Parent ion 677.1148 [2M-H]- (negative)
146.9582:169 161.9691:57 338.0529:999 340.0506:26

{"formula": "C15H17NO4S2", "fragments": "338.0529 C15H16NO4S2-, 161.9691 C4H4NO2S2-, 146.9582 C4H3O2S2-", "smiles": "Cc1cc(C)cc(CC(NS(=O)(=O)c2ccsc2)C(=O)O)c1", "name": "3-(3,5-dimethylphenyl)-2-(thiophene-3-sulfonamido)propanoic acid", "instrument": "Bruker timsTOF Pro 2", "collision_energy": "40 eV", "ccs": "243.8"}
